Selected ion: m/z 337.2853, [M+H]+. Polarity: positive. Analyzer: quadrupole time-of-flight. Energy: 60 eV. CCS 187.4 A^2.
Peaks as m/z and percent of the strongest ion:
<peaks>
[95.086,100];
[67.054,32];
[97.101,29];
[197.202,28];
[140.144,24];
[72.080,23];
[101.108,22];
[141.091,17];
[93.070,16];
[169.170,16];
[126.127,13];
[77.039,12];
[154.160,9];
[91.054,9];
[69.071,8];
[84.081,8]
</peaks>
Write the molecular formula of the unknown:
C20H36N2O2
Output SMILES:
CCC1CC(C(=O)N2CCCN(CC3CCCCC3)CC2)CCO1
